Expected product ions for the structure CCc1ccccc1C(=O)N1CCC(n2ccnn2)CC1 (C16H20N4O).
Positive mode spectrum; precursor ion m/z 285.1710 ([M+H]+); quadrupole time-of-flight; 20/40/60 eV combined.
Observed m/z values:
77.0401 ... 91 [C6H5+], 79.0556 ... 89 [C6H7+], 91.0553 ... 33 [C7H7+], 103.0553 ... 88 [C8H7+], 105.0709 ... 250 [C8H9+], 115.0554 ... 60 [C9H7+], 133.0658 ... 999 [C9H9O+], 216.1389 ... 52 [C14H18NO+], 285.1715 ... 30 [C16H21N4O+]
